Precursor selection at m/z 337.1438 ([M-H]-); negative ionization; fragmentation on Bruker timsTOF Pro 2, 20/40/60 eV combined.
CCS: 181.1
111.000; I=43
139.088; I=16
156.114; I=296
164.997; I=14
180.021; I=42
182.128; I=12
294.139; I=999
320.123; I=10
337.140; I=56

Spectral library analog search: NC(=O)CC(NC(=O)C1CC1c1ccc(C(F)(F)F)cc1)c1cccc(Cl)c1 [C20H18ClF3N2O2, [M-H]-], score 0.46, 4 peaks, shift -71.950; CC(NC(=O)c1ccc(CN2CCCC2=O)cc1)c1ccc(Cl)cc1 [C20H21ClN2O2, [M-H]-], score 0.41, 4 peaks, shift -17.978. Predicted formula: C16H23ClN4O2. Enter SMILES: CC(NC(=O)N1CCCC(CNC(N)=O)C1)c1cccc(Cl)c1.
